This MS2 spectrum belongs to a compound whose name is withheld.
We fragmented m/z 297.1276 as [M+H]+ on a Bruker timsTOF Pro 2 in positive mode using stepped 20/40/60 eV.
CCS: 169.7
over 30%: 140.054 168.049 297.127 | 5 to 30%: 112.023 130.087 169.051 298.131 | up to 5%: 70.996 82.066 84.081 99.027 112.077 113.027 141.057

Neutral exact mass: 296.1195. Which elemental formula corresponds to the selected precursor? C14H21N2O3S+. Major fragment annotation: 168.049 C8H10NOS+, 140.054 C7H10NS+, 130.087 C6H12NO2+, 112.077 C6H10NO+, 112.023 C5H6NS+. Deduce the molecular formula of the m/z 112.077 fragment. C6H10NO+. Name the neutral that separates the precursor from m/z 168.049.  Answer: C6H11NO2. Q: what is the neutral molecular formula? C14H20N2O3S. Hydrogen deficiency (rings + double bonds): 6. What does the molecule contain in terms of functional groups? carboxylic acid, amide, piperidine, thiazole. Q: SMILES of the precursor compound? OC(=O)C1CCN(C(=O)CCCc2csc(C)n2)CC1.
